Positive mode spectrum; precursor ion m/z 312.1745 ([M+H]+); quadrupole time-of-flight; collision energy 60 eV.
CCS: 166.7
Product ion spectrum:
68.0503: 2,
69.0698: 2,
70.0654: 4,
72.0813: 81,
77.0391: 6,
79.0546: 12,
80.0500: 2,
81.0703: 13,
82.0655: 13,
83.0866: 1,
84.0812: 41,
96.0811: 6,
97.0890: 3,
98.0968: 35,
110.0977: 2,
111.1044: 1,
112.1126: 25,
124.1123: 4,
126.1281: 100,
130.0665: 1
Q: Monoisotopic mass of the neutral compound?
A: 311.1667
Q: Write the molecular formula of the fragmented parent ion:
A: C15H26N3O2S+
Q: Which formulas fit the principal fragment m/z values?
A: 126.1281 C8H16N+; 112.1126 C7H14N+; 98.0968 C6H12N+; 84.0812 C5H10N+; 72.0813 C4H10N+
Q: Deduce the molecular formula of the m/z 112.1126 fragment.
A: C7H14N+
Q: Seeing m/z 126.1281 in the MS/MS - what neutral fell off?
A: C7H10N2O2S
Q: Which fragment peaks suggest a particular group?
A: 84.0812 = tetrahydropyridinium (piperidine type), 77.0391 = phenyl
Q: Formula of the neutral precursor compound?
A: C15H25N3O2S
Q: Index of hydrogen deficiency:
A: 5
Q: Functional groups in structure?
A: tertiary amine, aniline nitrogen, sulfonamide, benzene ring, piperidine
Q: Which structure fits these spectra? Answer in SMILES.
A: CCN1CCCCC1CNc1ccccc1S(=O)(=O)NC
